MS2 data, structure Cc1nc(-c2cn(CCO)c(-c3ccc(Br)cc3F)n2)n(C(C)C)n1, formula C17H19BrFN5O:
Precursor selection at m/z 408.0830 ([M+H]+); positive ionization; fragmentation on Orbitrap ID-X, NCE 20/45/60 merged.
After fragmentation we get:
above 30% of base peak: 322.0095 [C12H10BrFN5+] 366.0355 [C14H14BrFN5O+] 408.0823 [C17H20BrFN5O+] | 5-30%: 57.0446 266.9924 [C11H9BrFN2+] | below 5%: 95.0602 [C5H7N2+] 114.0660 123.0662 294.0037
